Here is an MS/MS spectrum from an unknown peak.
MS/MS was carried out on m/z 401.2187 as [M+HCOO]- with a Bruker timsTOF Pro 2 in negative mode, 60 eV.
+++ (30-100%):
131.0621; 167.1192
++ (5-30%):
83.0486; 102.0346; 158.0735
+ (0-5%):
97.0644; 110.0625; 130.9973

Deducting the [M+HCOO]- adduct from the precursor gives 401.2187 - 44.9982 = 356.2205 Da.
Filtering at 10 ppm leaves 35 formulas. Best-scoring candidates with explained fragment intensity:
C20H28N4O2 -2.0 ppm, 100%
C13H28N10S -4.0 ppm, 100%
C18H27F3N4 +4.8 ppm, 100%
Coverage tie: C20H28N4O2 and C13H28N10S. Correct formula C20H28N4O2, mass error -2.0 ppm, RDBE 9.
My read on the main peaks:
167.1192 C9H15N2O-, loss of C12H14N2O3
131.0621 C8H7N2-, loss of C13H22N2O4
110.0625 C6H8NO-, loss of C15H21N3O3
102.0346 C7H4N-, loss of C14H25N3O4
97.0644 C6H9O-, loss of C15H20N4O3
83.0486 C5H7O-, loss of C16H22N4O3
Structural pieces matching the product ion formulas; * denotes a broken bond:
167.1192 *N1CCCC(C(=O)NC(*)(C)C)C1
131.0621 *c1nc2ccccc2n1C
Formula C20H28N4O2 - structure CCC(=O)N1CCCC(C(=O)NC(C)(C)c2nc3ccccc3n2C)C1.
Some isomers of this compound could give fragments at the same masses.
